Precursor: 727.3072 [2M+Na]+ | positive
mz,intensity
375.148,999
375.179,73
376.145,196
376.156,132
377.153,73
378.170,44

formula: C21H21FN2O2
rdbe: 12
instrument: Bruker timsTOF Pro 2
collision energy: 20 eV
ccs: 291.2
